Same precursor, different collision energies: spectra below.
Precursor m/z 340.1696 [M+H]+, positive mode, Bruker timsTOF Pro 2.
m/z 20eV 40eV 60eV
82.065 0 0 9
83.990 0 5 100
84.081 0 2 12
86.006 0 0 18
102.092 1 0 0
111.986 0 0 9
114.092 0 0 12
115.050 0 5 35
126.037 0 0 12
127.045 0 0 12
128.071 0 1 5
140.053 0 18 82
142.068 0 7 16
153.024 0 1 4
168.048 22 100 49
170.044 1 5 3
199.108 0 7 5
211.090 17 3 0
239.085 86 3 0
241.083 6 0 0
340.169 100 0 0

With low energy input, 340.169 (C16H26N3O3S+) is the prominent product ion; with high energy input, 83.990 (C3H2NS+) is.
Fragmentation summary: 239.085 C11H15N2O2S+, 211.090 C10H15N2OS+, 168.048 C8H10NOS+, 142.068 C7H12NS+, 140.053 C7H10NS+, 127.045 C6H9NS+, 126.037 C6H8NS+, 115.050 C4H7N2O2+. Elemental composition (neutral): C16H25N3O3S. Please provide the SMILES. CN(CC(=O)N1CCC(O)CC1)C(=O)c1cnc(C(C)(C)C)s1.
